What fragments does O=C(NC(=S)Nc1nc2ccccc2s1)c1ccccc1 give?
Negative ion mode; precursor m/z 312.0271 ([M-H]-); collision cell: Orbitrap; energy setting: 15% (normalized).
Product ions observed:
(312.027, 6); (253.044, 5); (174.013, 3); (149.018, 100); (120.045, 6); (57.975, 4)
